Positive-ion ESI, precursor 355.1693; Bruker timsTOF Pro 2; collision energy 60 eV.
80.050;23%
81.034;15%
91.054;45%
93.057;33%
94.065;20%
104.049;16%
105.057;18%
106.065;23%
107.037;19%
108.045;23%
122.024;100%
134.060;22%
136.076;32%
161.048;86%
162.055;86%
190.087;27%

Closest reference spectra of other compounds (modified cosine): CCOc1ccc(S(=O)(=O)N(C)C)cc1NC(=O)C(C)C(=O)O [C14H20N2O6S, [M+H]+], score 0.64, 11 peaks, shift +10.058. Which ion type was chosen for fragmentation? [M+H]+. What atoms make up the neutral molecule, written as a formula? C17H26N2O4S. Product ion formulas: 190.087 C11H12NO2+; 162.055 C9H8NO2+; 161.048 C9H7NO2+; 136.076 C8H10NO+; 91.054 C7H7+. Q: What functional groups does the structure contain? amide; sulfonamide; benzene ring. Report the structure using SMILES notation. CCOc1ccc(S(=O)(=O)N(CC)CC)cc1NC(=O)C1CCC1.
